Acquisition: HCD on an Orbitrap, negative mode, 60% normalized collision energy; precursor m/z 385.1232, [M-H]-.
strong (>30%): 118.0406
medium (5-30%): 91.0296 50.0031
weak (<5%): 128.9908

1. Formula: C20H20ClFN4O
2. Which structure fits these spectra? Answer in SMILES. CC(NC(=O)C1CCN(c2ccc(C#N)cn2)CC1)c1ccc(Cl)c(F)c1
